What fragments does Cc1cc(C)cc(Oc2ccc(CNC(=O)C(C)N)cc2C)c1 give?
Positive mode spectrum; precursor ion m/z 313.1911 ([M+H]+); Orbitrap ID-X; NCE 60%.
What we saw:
strong (>30%): 79.0542 [C6H7+] 105.0699 [C8H9+] 167.0857 [C13H11+] 182.1093 [C14H14+] 197.1327 [C15H17+] 225.1277 [C16H17O+]
medium (5-30%): 103.0543 [C8H7+] 157.1013
